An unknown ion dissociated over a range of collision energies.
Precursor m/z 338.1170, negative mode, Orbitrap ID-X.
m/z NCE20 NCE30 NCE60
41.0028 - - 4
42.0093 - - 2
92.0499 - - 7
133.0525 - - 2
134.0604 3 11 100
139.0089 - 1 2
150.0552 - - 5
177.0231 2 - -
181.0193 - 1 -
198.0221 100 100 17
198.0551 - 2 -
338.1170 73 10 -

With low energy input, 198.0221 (C8H8NO3S-) is the prominent product ion; with high energy input, 134.0604 (C8H8NO-) is.
What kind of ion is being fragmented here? [M-H]-. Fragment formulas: 198.0221 C8H8NO3S-, 134.0604 C8H8NO-. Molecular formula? C15H21N3O4S. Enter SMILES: CC(=O)Nc1ccc(S(=O)(=O)NNC(=O)C2CCCCC2)cc1.
